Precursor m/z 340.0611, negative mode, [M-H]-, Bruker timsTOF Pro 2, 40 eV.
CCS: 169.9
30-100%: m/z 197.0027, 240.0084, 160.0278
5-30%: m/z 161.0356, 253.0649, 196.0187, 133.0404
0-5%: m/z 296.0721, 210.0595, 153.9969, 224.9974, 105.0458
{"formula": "C13H15N3O6S", "smiles": "CC(CNS(=O)(=O)c1ccc2[nH]c(=O)[nH]c(=O)c2c1)CC(=O)O", "name": "4-(2,4-dioxo-1,2,3,4-tetrahydroquinazoline-6-sulfonamido)-3-methylbutanoic acid"}
